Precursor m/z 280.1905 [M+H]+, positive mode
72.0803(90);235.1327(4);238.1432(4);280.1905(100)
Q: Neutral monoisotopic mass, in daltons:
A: 279.1834
Q: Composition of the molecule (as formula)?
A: C16H25NO3
Q: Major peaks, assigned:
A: 238.1432 C13H20NO3+; 235.1327 C14H19O3+; 72.0803 C4H10N+
Q: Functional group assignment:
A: ester; tertiary amine; benzene ring
Q: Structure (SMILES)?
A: CC(=O)Oc1cc(C(C)C)c(OCCN(C)C)cc1C
Q: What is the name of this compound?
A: Moxisylyte
Q: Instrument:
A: Orbitrap ID-X
Q: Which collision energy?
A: NCE 20
